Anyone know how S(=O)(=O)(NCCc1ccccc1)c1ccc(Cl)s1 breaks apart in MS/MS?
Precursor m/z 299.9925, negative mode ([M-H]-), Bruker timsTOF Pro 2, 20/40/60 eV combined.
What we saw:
- BIG PEAKS, >30%: 80.981 [C4HS-],264.016 [C12H10NO2S2-],299.993 [C12H11ClNO2S2-]
- MID-SIZE PEAKS, 5-30%: 79.973 [C4S-],94.984,116.958 [C4H2ClS-]
- SMALL PEAKS, <5%: 159.953 [C4H2NO2S2-],195.930 [C4H3ClNO2S2-]
CCS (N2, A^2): 165.8
